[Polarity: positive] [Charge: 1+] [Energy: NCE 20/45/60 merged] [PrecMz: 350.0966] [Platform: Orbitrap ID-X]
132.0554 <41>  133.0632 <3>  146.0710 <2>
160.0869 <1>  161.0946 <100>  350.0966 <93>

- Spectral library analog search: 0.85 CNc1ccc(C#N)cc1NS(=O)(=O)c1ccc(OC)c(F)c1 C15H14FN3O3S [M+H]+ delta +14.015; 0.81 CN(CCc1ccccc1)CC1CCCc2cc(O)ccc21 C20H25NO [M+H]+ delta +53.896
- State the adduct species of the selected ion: [M+H]+
- Anyone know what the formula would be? C16H16FN3O3S
- Which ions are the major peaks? 161.0946 C9H11N3+; 133.0632 C7H7N3+; 132.0554 C7H6N3+
- Functional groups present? methoxy, aniline nitrogen, sulfonamide, benzene ring, imidazole, aryl fluoride
- What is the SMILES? CCn1cnc2cc(NS(=O)(=O)c3ccc(OC)c(F)c3)ccc21
